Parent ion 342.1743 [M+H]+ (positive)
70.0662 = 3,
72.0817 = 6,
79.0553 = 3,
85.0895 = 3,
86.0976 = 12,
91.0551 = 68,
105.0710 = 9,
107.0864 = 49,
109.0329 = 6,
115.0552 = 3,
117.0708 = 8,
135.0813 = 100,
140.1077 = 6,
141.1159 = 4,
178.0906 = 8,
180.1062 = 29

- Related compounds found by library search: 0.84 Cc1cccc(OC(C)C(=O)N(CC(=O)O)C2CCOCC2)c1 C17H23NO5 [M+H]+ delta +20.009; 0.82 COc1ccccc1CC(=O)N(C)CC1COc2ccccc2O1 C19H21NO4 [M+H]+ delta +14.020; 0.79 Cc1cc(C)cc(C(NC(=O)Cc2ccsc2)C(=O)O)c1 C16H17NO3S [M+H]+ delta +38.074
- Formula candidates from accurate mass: C17H27NO4S (+2.8 ppm), C15H29F2NOS2 (+3.4 ppm), C16H30Cl2FNO (-5.3 ppm), C14H25F2NO6 (+5.9 ppm), C21H19N5 (+8.7 ppm); 39 CHNOPSFCl formulas within 10 ppm
- Anyone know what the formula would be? C17H27NO4S
- Assign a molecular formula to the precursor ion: C17H28NO4S+
- Major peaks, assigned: 180.1062 C7H18NO2S+, 178.0906 C7H16NO2S+, 135.0813 C9H11O+, 117.0708 C9H9+, 107.0864 C8H11+, 105.0710 C8H9+, 91.0551 C7H7+, 86.0976 C5H12N+
- What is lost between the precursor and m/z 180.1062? C10H10O2
- What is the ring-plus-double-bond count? 5
- SMILES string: CCN(C(=O)C(C)Oc1ccc(C)cc1)C(C)CS(=O)(=O)CC
- Instrument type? Bruker timsTOF Pro 2
- Which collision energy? 40 eV
- CCS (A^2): 178.6
